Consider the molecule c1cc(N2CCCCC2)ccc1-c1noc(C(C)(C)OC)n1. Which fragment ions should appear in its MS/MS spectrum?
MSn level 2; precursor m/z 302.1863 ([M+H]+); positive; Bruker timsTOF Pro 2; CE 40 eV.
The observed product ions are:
mz = { 302.1868, 272.1398, 271.1680, 270.1604, 246.1241, 234.1234, 230.1292, 215.1056, 203.1197, 202.1343, 187.1233, 174.0668, 147.0558, 146.0719, 145.0766, 131.0606, 119.0608, 73.0654 };
intensity = { 29, 6, 6, 6, 44, 4, 5, 2, 6, 4, 100, 10, 3, 4, 4, 89, 5, 6 };
ion = ["C17H24N3O2+", "C15H18N3O2+", "C16H21N3O+", "C16H20N3O+", "C13H16N3O2+", "C12H16N3O2+", "C13H16N3O+", "", "", "C12H16N3+", "", "C9H8N3O+", "C8H7N2O+", "C8H8N3+", "", "", "C7H7N2+", "C4H9O+"]
